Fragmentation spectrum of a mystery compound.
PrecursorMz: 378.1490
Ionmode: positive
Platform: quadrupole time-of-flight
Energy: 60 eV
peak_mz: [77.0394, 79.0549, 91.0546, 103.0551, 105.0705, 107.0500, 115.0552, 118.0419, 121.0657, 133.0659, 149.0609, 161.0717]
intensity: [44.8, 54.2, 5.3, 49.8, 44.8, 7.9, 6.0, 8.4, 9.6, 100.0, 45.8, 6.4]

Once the [M+H]+ adduct is accounted for, M = 378.1490 - 1.0073 = 377.1417 Da.
Formula: C18H23N3O4S, +2.1 ppm, RDBE 9 (one of 99 candidates at 10 ppm).
Annotated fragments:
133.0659 C9H9O+, loss of C9H15N3O3S
121.0657 C8H9O+, loss of C10H15N3O3S
107.0500 C7H7O+, loss of C11H17N3O3S
105.0705 C8H9+, loss of C10H15N3O4S
103.0551 C8H7+, loss of C10H17N3O4S
79.0549 C6H7+, loss of C12H17N3O4S
77.0394 C6H5+, loss of C12H19N3O4S; phenyl
Matched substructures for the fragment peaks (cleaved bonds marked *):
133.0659 *c1ccc2c(c1)CC(C)O2
121.0657 *c1ccc2c(c1)CC(*)O2
So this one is N-[5-(cyclohexylmethyl)-1,3,4-oxadiazol-2-yl]-2-methyl-2,3-dihydro-1-benzofuran-5-sulfonamide, C18H23N3O4S, with SMILES CC1Cc2cc(S(=O)(=O)Nc3nnc(CC4CCCCC4)o3)ccc2O1.
